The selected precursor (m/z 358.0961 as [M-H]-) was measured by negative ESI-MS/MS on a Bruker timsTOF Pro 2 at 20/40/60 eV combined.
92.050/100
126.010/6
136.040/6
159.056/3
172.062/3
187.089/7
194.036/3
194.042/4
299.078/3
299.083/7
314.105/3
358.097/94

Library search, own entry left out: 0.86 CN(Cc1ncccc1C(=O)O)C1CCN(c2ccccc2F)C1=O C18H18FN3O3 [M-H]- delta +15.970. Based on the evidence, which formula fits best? C18H18ClN3O3. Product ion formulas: 136.040 C7H6NO2-, 92.050 C6H6N-. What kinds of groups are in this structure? carboxylic acid; lactam; tertiary amine; benzene ring; pyridine; aryl chloride. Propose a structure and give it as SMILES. CN(Cc1ncccc1C(=O)O)C1CCN(c2ccccc2Cl)C1=O.
